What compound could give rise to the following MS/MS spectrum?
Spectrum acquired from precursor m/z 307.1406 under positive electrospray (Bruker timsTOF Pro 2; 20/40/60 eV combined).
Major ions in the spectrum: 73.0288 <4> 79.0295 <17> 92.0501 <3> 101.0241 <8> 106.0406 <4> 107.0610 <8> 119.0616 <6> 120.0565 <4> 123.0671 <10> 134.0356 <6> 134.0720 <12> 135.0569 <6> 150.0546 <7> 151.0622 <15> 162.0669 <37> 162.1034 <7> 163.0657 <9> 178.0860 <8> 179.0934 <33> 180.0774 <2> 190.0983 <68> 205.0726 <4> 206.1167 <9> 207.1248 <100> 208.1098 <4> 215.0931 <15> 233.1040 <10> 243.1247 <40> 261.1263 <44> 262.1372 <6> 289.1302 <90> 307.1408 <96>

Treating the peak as [M+H]+ leaves a neutral of 307.1406 - 1.0073 = 306.1333 Da.
Neutral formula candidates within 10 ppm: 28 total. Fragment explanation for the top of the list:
C14H18N4O4 +1.7 ppm, 99%
C12H20F2N4OS +2.4 ppm, 80%
C12H23N2O5P -3.7 ppm, 76%
C10H22F3N2O3P +4.3 ppm, 80%
C12H15FN8O -6.4 ppm, 82%
best_formula=C14H18N4O4 ppm_error=+1.7 rdbe=8
Assign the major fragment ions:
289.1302 C14H17N4O3+, loss of water (H2O)
243.1247 C13H15N4O+, loss of CH4O3
215.0931 C11H11N4O+, loss of C3H8O3
207.1248 C10H15N4O+, loss of C4H4O3
190.0983 C10H12N3O+, loss of C4H7NO3
179.0934 C8H11N4O+, loss of C6H8O3
162.0669 C8H8N3O+, loss of C6H11NO3
Bond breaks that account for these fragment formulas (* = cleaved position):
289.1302 *C(=O)CCC(=O)Nc1ccc2c(n1)n(CC)c(=O)n2CC
207.1248 *Nc1ccc2c(n1)n(CC)c(=O)n2CC
190.0983 *c1ccc2c(n1)n(CC)c(=O)n2CC
The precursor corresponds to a C14H18N4O4 species with structure CCn1c(=O)n(CC)c2nc(NC(=O)CCC(=O)O)ccc21.
